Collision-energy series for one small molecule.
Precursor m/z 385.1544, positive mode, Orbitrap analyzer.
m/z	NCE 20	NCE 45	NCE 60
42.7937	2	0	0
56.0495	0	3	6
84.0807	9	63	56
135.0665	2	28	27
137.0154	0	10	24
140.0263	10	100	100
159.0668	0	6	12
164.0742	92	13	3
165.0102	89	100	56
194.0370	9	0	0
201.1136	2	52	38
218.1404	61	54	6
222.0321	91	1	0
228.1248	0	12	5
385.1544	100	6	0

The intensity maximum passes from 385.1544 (C19H22ClN6O+) at low energy to 140.0263 (C7H7ClN+) at high energy.
adduct	[M+H]+
formula	C19H21ClN6O
smiles	O=C(CNc1cccc(Cl)c1)NC1CCCN(c2ncnc3[nH]ccc23)C1
name	BTK IN-1
